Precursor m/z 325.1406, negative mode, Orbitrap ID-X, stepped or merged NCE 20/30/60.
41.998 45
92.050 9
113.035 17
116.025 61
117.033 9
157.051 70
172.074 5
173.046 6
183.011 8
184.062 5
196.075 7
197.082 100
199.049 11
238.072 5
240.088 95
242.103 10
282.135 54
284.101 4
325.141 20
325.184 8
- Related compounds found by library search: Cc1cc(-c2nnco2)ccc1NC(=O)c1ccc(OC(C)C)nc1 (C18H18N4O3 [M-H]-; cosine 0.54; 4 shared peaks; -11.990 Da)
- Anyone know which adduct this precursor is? [M-H]-
- MONOISOTOPIC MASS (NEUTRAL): 326.1491
- What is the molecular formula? C16H18N6O2
- Elucidated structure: CC(C)NC(=O)Cc1nnc2cc(-c3nc(C4CC4)no3)ccn12
- State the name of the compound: 2-[7-(3-CYCLOPROPYL-1,2,4-OXADIAZOL-5-YL)-[1,2,4]TRIAZOLO[4,3-A]PYRIDIN-3-YL]-N-(PROPAN-2-YL)ACETAMIDE
